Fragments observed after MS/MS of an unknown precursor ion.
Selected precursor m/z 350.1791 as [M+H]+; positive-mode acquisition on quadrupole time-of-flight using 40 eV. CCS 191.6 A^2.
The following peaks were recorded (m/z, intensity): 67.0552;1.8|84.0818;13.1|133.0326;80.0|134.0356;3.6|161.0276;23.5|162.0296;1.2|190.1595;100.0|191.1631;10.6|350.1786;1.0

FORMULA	C19H27NO3S
SMILES	Cc1cc(C)cc(C2CCN(C(=O)C3CCS(=O)(=O)CC3)CC2)c1
